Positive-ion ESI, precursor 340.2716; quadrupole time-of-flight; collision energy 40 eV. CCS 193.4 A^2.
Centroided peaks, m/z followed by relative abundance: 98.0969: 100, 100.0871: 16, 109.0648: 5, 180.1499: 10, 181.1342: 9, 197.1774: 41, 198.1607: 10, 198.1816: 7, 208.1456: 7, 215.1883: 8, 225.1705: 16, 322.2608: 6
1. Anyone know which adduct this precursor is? [M+H]+
2. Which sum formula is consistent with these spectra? C17H33N5O2
3. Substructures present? amide; primary amine
4. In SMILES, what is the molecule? NCC(CNC(=O)C1(N)CCCCC1)NC(=O)C1(N)CCCCC1
